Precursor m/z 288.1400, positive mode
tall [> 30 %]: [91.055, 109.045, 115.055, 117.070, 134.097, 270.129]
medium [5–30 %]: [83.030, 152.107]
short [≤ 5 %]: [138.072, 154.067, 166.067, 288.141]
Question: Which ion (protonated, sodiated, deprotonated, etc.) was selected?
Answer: [M+H]+
Question: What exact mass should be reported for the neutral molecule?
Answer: 287.1322
Question: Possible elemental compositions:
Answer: C9H20ClF2N5O (+1.0 ppm), C17H18FNO2 (+2.0 ppm), C7H16F3N7O2 (+3.4 ppm), C11H20F3NO4 (-6.0 ppm); 23 CHNOPSFCl formulas within 10 ppm
Question: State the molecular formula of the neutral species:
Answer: C17H18FNO2
Question: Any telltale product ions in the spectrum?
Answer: 109.045 = fluorobenzyl; 91.055 = benzyl/tropylium
Question: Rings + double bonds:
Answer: 9
Question: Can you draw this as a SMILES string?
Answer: O=C(Cc1ccc(F)cc1)NCC(O)Cc1ccccc1
Question: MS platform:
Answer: Bruker timsTOF Pro 2
Question: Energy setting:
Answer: stepped 20/40/60 eV
Question: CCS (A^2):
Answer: 169.5
